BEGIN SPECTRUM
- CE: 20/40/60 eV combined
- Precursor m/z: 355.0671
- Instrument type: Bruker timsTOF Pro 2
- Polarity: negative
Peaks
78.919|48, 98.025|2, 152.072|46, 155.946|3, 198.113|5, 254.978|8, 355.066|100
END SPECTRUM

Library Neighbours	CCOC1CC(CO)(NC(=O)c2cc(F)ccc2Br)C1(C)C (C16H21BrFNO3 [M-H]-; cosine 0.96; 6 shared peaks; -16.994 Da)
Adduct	[M-H]-
Formula	C15H21BrN2O3
Precursor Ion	C15H20BrN2O3-
Fragments	254.978 C9H8BrN2O2-, 198.113 C10H16NO3-, 152.072 C8H10NO2-, 78.919 Br-
Name	3-bromo-N-[3-ethoxy-1-(hydroxymethyl)-2,2-dimethylcyclobutyl]pyridine-4-carboxamide
Smiles	CCOC1CC(CO)(NC(=O)c2ccncc2Br)C1(C)C
